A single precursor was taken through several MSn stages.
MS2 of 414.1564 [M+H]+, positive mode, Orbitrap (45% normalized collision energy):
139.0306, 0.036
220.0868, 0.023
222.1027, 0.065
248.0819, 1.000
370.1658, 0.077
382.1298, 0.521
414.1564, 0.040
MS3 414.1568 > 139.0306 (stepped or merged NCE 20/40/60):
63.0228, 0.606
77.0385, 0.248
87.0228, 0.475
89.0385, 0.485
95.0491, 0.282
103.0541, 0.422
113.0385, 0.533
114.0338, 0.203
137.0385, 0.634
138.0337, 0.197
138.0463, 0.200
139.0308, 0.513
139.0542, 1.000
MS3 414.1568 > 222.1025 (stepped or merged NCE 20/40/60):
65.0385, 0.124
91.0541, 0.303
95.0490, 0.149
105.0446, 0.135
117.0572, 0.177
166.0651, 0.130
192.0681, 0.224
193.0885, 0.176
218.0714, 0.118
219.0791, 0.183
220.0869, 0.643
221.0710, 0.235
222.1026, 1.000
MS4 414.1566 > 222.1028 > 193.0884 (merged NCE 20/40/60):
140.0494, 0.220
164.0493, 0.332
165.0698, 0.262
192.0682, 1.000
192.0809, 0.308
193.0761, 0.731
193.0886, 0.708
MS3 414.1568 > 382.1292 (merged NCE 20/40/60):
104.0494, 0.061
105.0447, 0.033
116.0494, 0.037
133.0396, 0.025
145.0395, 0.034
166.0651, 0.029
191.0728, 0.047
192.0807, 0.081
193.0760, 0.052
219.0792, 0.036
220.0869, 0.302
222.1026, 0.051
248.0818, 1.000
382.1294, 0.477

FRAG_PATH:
C23H20N5O3+ -(C9H8N2O3)-> C14H12N3+ -(HN2)-> C14H11N+
C23H20N5O3+ -(CH4O)-> C22H16N5O2+
What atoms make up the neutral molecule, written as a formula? C23H19N5O3
Resolved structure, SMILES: COC(=O)Nc1ccc(NC(=O)c2cn(-c3ccccc3)nc2-c2cccnc2)cc1
